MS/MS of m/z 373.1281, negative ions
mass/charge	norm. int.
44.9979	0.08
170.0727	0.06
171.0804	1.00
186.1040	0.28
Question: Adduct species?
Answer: [M-H]-
Question: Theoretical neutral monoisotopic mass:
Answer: 374.1354
Question: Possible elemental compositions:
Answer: C19H17F3N4O (-0.2 ppm), C10H24Cl2N8O3 (+1.4 ppm), C17H22N6S2 (+1.7 ppm), C16H18F4N4O2 (-3.2 ppm); 54 CHNOPSFCl formulas within 5 ppm
Question: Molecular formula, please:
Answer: C19H17F3N4O
Question: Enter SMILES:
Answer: Cc1nn(C)c(NC(=O)NCc2cc(F)c(F)c(F)c2)c1-c1ccccc1
Question: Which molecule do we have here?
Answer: 3-(1,3-dimethyl-4-phenyl-1H-pyrazol-5-yl)-1-[(3,4,5-trifluorophenyl)methyl]urea
Question: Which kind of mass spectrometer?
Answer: Orbitrap ID-X
Question: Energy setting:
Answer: NCE 60%
